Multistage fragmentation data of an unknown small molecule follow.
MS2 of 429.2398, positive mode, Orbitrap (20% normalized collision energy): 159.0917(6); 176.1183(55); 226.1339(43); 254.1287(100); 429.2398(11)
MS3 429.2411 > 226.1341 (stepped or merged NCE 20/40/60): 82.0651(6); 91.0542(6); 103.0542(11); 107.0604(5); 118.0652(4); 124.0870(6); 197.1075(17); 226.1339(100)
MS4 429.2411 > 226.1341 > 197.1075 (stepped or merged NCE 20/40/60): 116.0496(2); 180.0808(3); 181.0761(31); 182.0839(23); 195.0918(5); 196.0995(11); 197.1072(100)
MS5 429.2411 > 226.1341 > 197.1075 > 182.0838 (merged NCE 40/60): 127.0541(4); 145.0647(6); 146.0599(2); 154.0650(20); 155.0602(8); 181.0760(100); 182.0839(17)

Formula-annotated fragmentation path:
C25H29N6O+ -(C11H13N3O)-> C14H16N3+ -(CH3N)-> C13H13N2+ -(CH3)-> C12H10N2+
adduct	[M+H]+
formula	C25H28N6O
smiles	Cc1cc(C)nc(NC(Cc2ccccc2)C(=O)NCCc2nc3ccccc3n2C)n1
